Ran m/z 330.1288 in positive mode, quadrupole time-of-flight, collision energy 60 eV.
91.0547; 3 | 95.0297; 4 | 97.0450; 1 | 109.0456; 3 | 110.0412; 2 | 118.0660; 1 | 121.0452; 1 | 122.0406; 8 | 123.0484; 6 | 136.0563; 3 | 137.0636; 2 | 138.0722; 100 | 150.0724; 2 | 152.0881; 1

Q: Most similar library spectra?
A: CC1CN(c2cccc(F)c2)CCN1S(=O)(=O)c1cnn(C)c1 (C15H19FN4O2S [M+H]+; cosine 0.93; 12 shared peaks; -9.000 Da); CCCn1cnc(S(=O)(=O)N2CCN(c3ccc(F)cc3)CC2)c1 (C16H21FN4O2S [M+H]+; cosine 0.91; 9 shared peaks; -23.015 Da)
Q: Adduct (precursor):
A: [M+H]+
Q: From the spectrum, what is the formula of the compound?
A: C14H20FN3O3S
Q: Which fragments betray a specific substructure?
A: 109.0456 = fluorobenzyl
Q: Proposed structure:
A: O=S(=O)(N1CCOCC1)N1CCN(c2ccc(F)cc2)CC1
